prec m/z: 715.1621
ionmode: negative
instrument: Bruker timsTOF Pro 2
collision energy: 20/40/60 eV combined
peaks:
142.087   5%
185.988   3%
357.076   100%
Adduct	[2M-H]-
Formula	C16H20Cl2N2O3
Fragments	185.988 C8H6Cl2N-, 142.087 C7H12NO2-
Smiles	CC(Nc1ccc(Cl)cc1Cl)C(=O)NC1CCC(C(=O)O)CC1
